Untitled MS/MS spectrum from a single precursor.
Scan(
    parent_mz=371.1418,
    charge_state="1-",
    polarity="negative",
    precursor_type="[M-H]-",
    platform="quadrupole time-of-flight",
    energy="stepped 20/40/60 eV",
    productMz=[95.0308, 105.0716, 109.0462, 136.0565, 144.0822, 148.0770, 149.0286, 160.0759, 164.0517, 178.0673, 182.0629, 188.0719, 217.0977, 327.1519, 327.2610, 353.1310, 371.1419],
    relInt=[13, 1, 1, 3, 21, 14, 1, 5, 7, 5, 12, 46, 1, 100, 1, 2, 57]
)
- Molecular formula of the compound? C20H21FN2O4
- What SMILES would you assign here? Cc1ccc(C(=O)NCC(=O)N(CC(=O)O)Cc2ccc(F)cc2)cc1C
- Chemical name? 2-{2-[(3,4-dimethylphenyl)formamido]-N-[(4-fluorophenyl)methyl]acetamido}acetic acid
